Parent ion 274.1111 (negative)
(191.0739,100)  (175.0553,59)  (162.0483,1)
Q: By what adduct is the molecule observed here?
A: [M-H]-
Q: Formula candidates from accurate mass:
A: C13H14FN5O (+0.5 ppm), C15H18ClN3 (-2.0 ppm), C13H22FNS2 (+2.2 ppm), C10H15F2N5O2 (-3.7 ppm); 19 CHNOPSFCl formulas within 10 ppm
Q: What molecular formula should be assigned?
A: C13H14FN5O
Q: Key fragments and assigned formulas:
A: 191.0739 C9H8FN4-
Q: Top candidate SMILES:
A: O=C(NCc1nc(-c2ccc(F)cc2)n[nH]1)NC1CC1
Q: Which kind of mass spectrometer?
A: Bruker timsTOF Pro 2
Q: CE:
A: 40 eV
Q: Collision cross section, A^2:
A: 165.3
